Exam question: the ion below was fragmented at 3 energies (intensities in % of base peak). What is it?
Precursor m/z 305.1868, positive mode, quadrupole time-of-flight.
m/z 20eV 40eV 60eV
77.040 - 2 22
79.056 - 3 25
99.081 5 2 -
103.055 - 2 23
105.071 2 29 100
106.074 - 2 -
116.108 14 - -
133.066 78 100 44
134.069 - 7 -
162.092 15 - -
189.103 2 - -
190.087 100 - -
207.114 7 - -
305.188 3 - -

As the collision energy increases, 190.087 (C11H12NO2+) gives way to 105.071 (C8H9+) as the dominant ion.
adduct: [M+H]+
fragments: 190.087 C11H12NO2+; 162.092 C10H12NO+; 133.066 C9H9O+; 116.108 C6H14NO+; 105.071 C8H9+; 103.055 C8H7+; 79.056 C6H7+; 77.040 C6H5+
formula: C17H24N2O3
smiles: Cc1cc(C)cc(C(=O)NCC(=O)NC2(C)CCOCC2)c1
